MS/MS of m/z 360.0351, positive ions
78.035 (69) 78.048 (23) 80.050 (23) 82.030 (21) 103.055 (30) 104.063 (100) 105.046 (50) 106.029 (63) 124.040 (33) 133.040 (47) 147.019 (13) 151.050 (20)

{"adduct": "[M+H]+", "formula": "C16H14BrN3O2", "precursor_ion": "C16H15BrN3O2+", "name": "N-[1-(3-bromophenyl)ethyl]-3-methyl-[1,2]oxazolo[5,4-b]pyridine-5-carboxamide", "smiles": "N(C(=O)c1cnc2onc(C)c2c1)C(C)c1cccc(Br)c1", "instrument": "Bruker timsTOF Pro 2", "collision_energy": "60 eV", "ccs": "183.1"}
